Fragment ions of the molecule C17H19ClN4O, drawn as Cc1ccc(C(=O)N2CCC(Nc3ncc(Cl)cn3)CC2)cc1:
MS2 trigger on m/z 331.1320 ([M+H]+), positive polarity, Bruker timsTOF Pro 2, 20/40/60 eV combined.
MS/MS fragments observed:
strong (>30%): 91.0546 [C7H7+] 119.0495 [C8H7O+]
medium (5-30%): 202.1231 [C13H16NO+] 331.1324 [C17H20ClN4O+]
